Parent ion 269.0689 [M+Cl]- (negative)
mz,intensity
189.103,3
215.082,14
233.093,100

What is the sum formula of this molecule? C12H14N2O3. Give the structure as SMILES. Cc1nc2onc(C)c2c(C)c1CCC(=O)O. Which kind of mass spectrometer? Orbitrap ID-X. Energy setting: 20% (normalized).
